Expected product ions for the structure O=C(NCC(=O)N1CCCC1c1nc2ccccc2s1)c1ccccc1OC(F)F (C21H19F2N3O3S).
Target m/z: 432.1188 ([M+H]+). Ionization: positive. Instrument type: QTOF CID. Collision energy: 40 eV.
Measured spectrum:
dominant [over 30%]: [136.0220 171.0257]
intermediate [5 to 30%]: [70.0654 188.0529 200.0523 205.0798]
minor [up to 5%]: [123.0243 138.0185 217.0803 228.0457 245.0747]
CCS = 190.4
